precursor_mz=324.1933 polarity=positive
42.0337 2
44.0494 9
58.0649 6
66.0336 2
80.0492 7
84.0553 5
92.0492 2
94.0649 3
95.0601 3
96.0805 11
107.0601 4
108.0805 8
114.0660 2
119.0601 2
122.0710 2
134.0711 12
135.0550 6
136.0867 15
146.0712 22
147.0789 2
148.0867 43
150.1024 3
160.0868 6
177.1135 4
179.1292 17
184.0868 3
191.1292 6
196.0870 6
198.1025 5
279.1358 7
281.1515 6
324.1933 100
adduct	[M+H]+
neutral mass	323.1858
formula	C17H21N7
fragments	179.1292 C9H15N4+; 148.0867 C8H10N3+; 146.0712 C8H8N3+; 136.0867 C7H10N3+; 134.0711 C7H8N3+; 108.0805 C7H10N+; 96.0805 C6H10N+; 44.0494 C2H6N+
smiles	Cc1nc(C2CN(C)CC23CN(c2ccc(C#N)c(C)n2)C3)n[nH]1
instrument	Orbitrap ID-X
collision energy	merged NCE 20/45/60
